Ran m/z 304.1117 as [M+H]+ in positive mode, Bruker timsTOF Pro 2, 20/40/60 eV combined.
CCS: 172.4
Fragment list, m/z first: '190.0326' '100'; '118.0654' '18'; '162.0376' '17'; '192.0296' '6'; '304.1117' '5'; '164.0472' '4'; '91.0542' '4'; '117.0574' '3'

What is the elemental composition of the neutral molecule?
C15H17N3O2S
Tentative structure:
Cc1ccnc2sc(C(=O)NCC3CCC(=O)N3)c(C)c12
Chemical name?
3,4-dimethyl-N-{[(2R)-5-oxopyrrolidin-2-yl]methyl}thieno[2,3-b]pyridine-2-carboxamide
